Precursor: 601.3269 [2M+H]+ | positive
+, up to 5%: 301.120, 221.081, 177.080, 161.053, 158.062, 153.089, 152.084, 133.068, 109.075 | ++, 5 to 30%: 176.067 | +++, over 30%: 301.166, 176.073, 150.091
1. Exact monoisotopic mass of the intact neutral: 300.1586
2. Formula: C16H20N4O2
3. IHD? 9
4. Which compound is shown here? 7-hydroxy-N-[2-(1-methyl-1H-pyrazol-4-yl)ethyl]-1,2,3,4-tetrahydroisoquinoline-2-carboxamide
5. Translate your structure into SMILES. Cn1cc(CCNC(=O)N2CCc3ccc(O)cc3C2)cn1
6. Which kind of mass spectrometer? Bruker timsTOF Pro 2
7. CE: 20/40/60 eV combined
8. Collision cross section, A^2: 225.2
